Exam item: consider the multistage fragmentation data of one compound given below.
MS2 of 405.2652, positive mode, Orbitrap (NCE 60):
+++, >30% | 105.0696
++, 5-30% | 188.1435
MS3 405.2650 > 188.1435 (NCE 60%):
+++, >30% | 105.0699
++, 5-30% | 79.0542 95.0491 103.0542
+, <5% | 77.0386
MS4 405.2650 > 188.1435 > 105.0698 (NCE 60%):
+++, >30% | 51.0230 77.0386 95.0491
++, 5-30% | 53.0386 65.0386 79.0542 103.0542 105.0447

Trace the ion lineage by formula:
C25H33N4O+ -(C12H15N3O)-> C13H18N+ -(C5H9N)-> C8H9+
State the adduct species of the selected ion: [M+H]+. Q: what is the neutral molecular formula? C25H32N4O. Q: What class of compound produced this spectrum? Benzylpiperidines. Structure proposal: Cc1ccccc1CN1CCC(N2CCC(n3c(=O)[nH]c4ccccc43)CC2)CC1. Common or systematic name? TBPB.
